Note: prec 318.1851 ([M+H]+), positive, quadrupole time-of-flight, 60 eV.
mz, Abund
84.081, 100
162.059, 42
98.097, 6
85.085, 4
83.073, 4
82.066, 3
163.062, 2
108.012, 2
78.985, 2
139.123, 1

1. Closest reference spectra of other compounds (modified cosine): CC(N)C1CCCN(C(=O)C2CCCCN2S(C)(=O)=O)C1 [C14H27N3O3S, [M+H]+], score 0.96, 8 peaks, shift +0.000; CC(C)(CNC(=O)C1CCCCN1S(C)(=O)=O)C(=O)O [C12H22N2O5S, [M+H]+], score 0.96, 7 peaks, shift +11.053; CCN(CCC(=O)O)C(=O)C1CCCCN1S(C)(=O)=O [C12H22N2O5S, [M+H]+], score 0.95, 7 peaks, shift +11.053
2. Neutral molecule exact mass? 317.1773
3. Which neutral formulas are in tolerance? C14H25ClFN5 (-1.3 ppm), C14H27N3O3S (+1.6 ppm), C12H26F3N3OS (+9.3 ppm); 20 CHNOPSFCl formulas within 10 ppm
4. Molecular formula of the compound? C14H27N3O3S
5. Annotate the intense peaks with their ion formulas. 162.059 C6H12NO2S+; 98.097 C6H12N+; 84.081 C5H10N+; 83.073 C5H9N+; 82.066 C5H8N+
6. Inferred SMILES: CNCC1CCCN(C(=O)C2CCCCN2S(C)(=O)=O)C1
